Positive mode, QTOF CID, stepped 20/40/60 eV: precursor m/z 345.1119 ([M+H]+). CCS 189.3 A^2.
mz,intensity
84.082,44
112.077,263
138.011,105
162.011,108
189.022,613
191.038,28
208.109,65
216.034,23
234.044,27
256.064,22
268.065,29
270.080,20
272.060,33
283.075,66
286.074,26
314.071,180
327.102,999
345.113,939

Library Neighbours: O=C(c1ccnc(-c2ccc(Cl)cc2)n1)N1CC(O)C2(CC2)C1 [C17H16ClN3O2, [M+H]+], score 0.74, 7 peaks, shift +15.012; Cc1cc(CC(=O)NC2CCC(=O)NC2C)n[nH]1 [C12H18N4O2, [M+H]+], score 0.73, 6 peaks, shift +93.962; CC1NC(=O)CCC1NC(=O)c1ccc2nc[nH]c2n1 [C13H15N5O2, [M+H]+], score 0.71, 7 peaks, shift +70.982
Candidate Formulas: C17H17ClN4O2 (+1.8 ppm), C12H18Cl2N8 (+4.3 ppm), C13H15F3N6S (+4.4 ppm); 93 CHNOPSFCl formulas within 10 ppm
Formula: C17H17ClN4O2
Precursor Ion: C17H18ClN4O2+
Fragments: 327.102 C17H16ClN4O+, 314.071 C16H13ClN3O2+, 283.075 C15H12ClN4+, 189.022 C10H6ClN2+, 112.077 C6H10NO+
Smiles: CN1CC(NC(=O)c2ccnc(-c3ccc(Cl)cc3)n2)CCC1=O
